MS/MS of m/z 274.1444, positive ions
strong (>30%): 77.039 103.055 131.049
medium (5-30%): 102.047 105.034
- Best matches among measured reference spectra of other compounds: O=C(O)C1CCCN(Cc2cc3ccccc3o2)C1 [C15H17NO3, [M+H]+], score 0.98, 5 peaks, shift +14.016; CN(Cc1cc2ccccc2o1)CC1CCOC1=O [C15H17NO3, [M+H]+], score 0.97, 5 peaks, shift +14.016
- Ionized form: [M+H]+
- Neutral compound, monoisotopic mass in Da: 273.1365
- Formulas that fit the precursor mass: C11H22F3NOS (-1.1 ppm), C7H21FN5O3P (+1.9 ppm), C16H19NO3 (+2.3 ppm), C11H20ClN5O (+5.4 ppm), C11H19F4NO2 (+7.1 ppm); 13 CHNOPSFCl formulas within 10 ppm
- Top-ranked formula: C16H19NO3
- Give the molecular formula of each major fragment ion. 131.049 C9H7O+, 103.055 C8H7+, 77.039 C6H5+
- Assigned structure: CC1CC(C(=O)O)CCN1Cc1cc2ccccc2o1
- Instrument: Bruker timsTOF Pro 2
- CE: 60 eV
- CCS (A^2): 164.1
